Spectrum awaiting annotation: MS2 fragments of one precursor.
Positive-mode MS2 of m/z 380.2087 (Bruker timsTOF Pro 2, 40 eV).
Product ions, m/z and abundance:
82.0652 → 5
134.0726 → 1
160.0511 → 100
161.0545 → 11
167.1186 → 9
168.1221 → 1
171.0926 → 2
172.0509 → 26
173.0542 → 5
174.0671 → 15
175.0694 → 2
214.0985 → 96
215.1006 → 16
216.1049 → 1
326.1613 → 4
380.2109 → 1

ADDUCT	[M+H]+
FORMULA	C21H25N5O2
SMILES	O=C(Nc1nc2ccccc2n1CC1CC1)c1cc(CC2CCNCC2)on1
